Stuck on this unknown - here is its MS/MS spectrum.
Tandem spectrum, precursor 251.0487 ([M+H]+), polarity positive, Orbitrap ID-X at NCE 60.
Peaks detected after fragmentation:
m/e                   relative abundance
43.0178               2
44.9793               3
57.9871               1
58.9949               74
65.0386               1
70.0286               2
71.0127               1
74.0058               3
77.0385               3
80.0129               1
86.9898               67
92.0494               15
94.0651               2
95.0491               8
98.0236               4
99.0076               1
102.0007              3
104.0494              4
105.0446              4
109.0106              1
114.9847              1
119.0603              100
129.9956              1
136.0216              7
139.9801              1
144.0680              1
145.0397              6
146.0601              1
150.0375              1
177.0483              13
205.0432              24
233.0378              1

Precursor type [M+H]+; M(neutral) = 251.0487 - 1.0073 = 250.0414 Da.
Neutral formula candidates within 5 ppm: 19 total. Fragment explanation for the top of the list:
C11H10N2O3S +0.8 ppm, 100%
C9H12F2N2S2 +1.7 ppm, 62%
C8H11FN2O4S -3.7 ppm, 87%
C6H11ClN6OS +4.3 ppm, 56%
In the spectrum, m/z 144.0680 is attributed to C9H8N2+ from C11H10N2O3S, which C8H11FN2O4S cannot reproduce.
Consensus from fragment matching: C11H10N2O3S (+0.8 ppm error, RDBE 8).
Consistent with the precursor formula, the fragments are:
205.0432 C10H9N2OS+, loss of formic acid (or H2O + CO) (CH2O2)
119.0603 C7H7N2+, loss of C4H4O3S
92.0494 C6H6N+, loss of C5H5NO3S
86.9898 C3H3OS+, loss of C8H8N2O2
58.9949 C2H3S+, loss of C9H8N2O3
Result: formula C11H10N2O3S, SMILES O=C(O)CC1SC(Nc2ccccc2)=NC1=O
